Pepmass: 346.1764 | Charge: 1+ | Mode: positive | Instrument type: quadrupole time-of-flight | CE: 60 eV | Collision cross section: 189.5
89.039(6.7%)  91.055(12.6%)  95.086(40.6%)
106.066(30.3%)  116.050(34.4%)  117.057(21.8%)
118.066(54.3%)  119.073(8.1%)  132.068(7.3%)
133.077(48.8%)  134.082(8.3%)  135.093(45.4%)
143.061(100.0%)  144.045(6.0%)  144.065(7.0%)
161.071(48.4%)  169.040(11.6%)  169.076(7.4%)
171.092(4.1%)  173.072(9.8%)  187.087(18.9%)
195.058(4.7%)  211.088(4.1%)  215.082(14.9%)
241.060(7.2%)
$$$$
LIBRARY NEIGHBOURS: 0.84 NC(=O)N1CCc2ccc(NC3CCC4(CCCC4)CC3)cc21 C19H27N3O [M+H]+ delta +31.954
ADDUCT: [M+H]+
CANDIDATE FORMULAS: C18H23N3O4 (+0.8 ppm), C10H27N5O6S (+2.7 ppm), C19H19N7 (-3.1 ppm), C11H28FN5O2S2 (+6.6 ppm), C15H27N3O4S (-9.0 ppm); 48 CHNOPSFCl formulas within 10 ppm
FORMULA: C18H23N3O4
PRECURSOR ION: C18H24N3O4+
FRAGMENTS: 143.061 C9H7N2+, 133.077 C8H9N2+, 118.066 C8H8N+
DIAGNOSTIC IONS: 91.055 = benzyl/tropylium
SMILES: NC(=O)N1CCc2ccc(NC(=O)C3(C(=O)O)CCCCCC3)cc21
NAME: 1-[(1-carbamoyl-2,3-dihydro-1H-indol-6-yl)carbamoyl]cycloheptane-1-carboxylic acid
